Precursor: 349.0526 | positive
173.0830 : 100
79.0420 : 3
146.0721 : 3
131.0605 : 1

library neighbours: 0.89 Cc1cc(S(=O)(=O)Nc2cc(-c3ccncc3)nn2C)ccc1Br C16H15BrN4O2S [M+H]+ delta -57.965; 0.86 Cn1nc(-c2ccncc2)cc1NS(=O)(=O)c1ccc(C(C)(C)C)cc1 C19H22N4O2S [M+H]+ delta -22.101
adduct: [M+H]+
neutral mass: 348.0448
candidate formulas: C15H13ClN4O2S (+1.6 ppm), C13H6F6N4O (+2.1 ppm), C10H14Cl2N8S (+4.0 ppm), C22H14Cl2 (-5.6 ppm), C17H11ClF2N2O2 (-6.9 ppm); 134 CHNOPSFCl formulas within 10 ppm
formula: C15H13ClN4O2S
fragments: 173.0830 C9H9N4+
rdbe: 11
smiles: Cn1nc(-c2ccncc2)cc1NS(=O)(=O)c1ccc(Cl)cc1
instrument: Bruker timsTOF Pro 2
collision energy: 40 eV
ccs: 184.4
